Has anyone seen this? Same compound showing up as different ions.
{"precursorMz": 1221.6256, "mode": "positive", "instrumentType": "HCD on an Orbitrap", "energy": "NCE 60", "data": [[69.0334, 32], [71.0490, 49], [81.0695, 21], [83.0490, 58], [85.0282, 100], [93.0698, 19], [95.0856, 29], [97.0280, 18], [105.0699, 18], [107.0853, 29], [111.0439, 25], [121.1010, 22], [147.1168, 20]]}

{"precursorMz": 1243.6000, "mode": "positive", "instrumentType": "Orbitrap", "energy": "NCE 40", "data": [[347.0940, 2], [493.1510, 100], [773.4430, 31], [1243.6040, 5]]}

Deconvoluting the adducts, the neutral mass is 1220.6183 from 1221.6256 as [M+H]+, 1220.6108 from 1243.6000 as [M+Na]+.
Predicted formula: C59H96O26. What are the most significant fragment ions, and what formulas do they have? from the [M+Na]+ precursor, 773.4430 C41H66NaO12+. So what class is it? Lipids and lipid-like molecules > Prenol lipids > Terpene glycosides. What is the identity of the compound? Anemoside B4. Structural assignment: OC1C(OC(=O)C23CCC(C(=C)C)C2C2CCC4C5(C)CCC(OC6OCC(O)C(O)C6OC6OC(C)C(O)C(O)C6O)C(C)(CO)C5CCC4(C)C2(C)CC3)OC(COC2OC(CO)C(OC3OC(C)C(O)C(O)C3O)C(O)C2O)C(O)C1O.
